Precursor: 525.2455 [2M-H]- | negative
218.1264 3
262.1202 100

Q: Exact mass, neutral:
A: 263.1270
Q: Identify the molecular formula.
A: C13H17N3O3
Q: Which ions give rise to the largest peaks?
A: 262.1202 C13H16N3O3-
Q: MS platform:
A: Bruker timsTOF Pro 2
Q: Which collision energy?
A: 40 eV
Q: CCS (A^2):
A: 232.7
